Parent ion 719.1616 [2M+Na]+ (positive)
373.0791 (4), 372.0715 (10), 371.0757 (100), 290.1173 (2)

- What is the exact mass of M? 348.0856
- Proposed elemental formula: C16H14F2N4OS
- Which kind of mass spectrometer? Bruker timsTOF Pro 2
- Which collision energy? 40 eV
- Collision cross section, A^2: 269.6
